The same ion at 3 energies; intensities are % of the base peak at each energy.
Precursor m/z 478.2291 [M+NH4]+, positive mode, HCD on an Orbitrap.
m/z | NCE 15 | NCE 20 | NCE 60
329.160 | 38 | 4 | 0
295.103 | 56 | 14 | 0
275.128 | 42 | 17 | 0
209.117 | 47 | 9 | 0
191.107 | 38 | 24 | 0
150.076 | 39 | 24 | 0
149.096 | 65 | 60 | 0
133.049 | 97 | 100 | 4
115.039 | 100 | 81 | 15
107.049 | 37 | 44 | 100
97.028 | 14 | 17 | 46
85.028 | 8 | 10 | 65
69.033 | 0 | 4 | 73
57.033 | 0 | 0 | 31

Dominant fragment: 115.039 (C5H7O3+) at low energy, 107.049 (C7H7O+) at high energy.
1. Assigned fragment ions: 329.160 C16H25O7+; 295.103 C11H19O9+; 275.128 C16H19O4+; 209.117 C12H17O3+; 191.107 C12H15O2+; 149.096 C10H13O+; 133.049 C5H9O4+; 115.039 C5H7O3+
2. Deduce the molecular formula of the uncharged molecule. C21H32O11
3. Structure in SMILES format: CC(CCc1ccc(O)cc1)OC1OC(COC2OCC(O)(CO)C2O)C(O)C(O)C1O
